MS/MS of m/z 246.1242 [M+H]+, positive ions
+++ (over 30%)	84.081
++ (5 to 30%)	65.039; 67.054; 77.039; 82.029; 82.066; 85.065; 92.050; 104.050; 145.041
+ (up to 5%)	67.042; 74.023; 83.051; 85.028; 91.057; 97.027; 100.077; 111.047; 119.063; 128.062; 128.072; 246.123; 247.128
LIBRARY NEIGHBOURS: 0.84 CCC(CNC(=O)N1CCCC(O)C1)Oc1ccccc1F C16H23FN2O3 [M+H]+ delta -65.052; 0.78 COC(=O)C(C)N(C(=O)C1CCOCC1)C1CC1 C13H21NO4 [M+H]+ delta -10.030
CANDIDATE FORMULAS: C5H17ClFN7O (+0.9 ppm), C8H18F3N3S (-1.8 ppm), C13H15N3O2 (+2.0 ppm), C11H20NO3P (-4.7 ppm), C8H16ClN7 (+5.5 ppm); 10 CHNOPSFCl formulas within 10 ppm
FORMULA: C13H15N3O2
FRAGMENTS: 145.041 C8H5N2O+; 85.065 C5H9O+; 84.081 C5H10N+; 82.066 C5H8N+; 67.054 C5H7+
DIAGNOSTIC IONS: 84.081 = tetrahydropyridinium (piperidine type); 77.039 = phenyl
RDBE: 8
SMILES: OC1CCCN(c2nc(-c3ccccc3)no2)C1
INSTRUMENT: Bruker timsTOF Pro 2
COLLISION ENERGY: 40 eV
CCS: 154.6
